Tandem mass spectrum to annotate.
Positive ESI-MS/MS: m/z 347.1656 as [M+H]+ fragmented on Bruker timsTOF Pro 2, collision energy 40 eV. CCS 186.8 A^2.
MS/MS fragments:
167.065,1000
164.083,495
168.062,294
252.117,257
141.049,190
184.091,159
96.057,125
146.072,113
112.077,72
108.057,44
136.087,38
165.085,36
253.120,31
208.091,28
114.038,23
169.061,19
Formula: C16H22N6OS
Smiles: Cc1csc(N2CCN(C(=O)CCCNc3ncccn3)CC2)n1
